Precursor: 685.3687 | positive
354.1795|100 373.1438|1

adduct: [2M+Na]+
formula: C18H25N3O3
instrument: Bruker timsTOF Pro 2
collision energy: 20/40/60 eV combined
ccs: 262.3
